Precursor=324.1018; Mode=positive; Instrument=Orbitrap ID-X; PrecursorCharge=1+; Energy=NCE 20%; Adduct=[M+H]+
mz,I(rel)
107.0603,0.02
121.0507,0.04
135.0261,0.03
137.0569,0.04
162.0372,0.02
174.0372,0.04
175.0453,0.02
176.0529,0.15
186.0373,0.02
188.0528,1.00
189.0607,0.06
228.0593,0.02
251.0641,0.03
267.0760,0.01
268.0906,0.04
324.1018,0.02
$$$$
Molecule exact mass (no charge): 323.0953. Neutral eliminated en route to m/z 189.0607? C4H3N6. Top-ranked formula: C15H13N7S. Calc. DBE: 13. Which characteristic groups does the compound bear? aniline nitrogen, benzene ring, thiazole. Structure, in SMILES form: c1ccccc1-c1csc(CCNc2ccc3nnnn3n2)n1.
